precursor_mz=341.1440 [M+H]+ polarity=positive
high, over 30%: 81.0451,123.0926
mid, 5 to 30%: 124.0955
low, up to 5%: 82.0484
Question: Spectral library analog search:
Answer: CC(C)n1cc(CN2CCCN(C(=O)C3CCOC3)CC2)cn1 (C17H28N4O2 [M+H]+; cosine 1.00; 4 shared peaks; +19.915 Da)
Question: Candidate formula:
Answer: C18H20N4OS
Question: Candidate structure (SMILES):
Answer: Cc1c(-c2ccccc2)[nH]c(SCc2nccn2C(C)C)nc1=O
Question: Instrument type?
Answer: Bruker timsTOF Pro 2
Question: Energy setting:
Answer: 40 eV
Question: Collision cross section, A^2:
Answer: 179.8
